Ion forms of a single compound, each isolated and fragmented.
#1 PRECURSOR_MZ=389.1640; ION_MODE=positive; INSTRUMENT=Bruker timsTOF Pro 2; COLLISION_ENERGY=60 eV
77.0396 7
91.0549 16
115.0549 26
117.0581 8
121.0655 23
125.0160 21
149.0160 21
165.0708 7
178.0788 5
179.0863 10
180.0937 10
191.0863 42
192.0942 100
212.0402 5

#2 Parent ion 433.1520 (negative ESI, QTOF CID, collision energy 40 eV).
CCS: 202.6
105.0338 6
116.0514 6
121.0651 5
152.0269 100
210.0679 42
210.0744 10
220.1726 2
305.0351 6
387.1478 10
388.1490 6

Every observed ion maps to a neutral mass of 388.1567 from 389.1640 as [M+H]+; 388.1538 from 433.1520 as [M+HCOO]-.
{"formula": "C21H25ClN2O3", "fragments": "from the [M+H]+ precursor, 149.0160 C9H6Cl+; 125.0160 C7H6Cl+; 121.0655 C8H9O+; 117.0581 C8H7N+; 91.0549 C7H7+", "name": "N-[2-(4-chlorophenyl)-2-(morpholin-4-yl)ethyl]-2-methoxy-2-phenylacetamide", "smiles": "COC(C(=O)NCC(c1ccc(Cl)cc1)N1CCOCC1)c1ccccc1"}
